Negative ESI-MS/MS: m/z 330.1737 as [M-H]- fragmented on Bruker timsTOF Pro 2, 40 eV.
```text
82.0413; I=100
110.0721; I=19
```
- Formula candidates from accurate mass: C17H22FN5O (+0.4 ppm), C20H21N5 (+3.9 ppm), C12H28F2N3O3P (-8.0 ppm), C13H28ClF2N3O2 (-8.6 ppm); 26 CHNOPSFCl formulas within 10 ppm
- What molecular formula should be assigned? C17H22FN5O
- Elemental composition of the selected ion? C17H21FN5O-
- Functional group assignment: aniline nitrogen; urea; benzene ring; piperidine; pyrazole; aryl fluoride
- Proposed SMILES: CCn1nccc1NC(=O)NC1CCCN(c2ccccc2F)C1
